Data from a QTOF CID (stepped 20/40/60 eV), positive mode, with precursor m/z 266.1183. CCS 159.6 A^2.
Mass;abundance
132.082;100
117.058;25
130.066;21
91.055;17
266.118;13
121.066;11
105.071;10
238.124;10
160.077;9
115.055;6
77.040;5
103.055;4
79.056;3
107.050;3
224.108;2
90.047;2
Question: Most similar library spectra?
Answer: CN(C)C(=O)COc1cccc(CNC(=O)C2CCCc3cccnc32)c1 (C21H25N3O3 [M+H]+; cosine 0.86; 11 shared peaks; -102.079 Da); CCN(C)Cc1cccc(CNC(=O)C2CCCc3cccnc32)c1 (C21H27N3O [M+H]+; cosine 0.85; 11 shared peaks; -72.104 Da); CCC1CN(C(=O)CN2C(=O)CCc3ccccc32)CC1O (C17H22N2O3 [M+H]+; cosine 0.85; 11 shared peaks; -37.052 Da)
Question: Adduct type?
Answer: [M+H-CH3OH]+
Question: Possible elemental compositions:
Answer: C15H20FNO4 (-1.3 ppm), C9H21FN5O3P (+2.1 ppm), C18H19NO3 (+2.5 ppm), C16H21F2NS (+3.2 ppm), C11H16FN7O2 (+7.7 ppm); 26 CHNOPSFCl formulas within 10 ppm
Question: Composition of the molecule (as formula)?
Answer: C18H19NO3
Question: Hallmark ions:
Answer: 91.055 = benzyl/tropylium, 77.040 = phenyl
Question: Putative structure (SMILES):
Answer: c1ccc(OCC(=O)N2CCc3ccccc32)c(COC)c1
Question: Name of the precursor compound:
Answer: 1-(2,3-dihydro-1H-indol-1-yl)-2-[2-(methoxymethyl)phenoxy]ethan-1-one
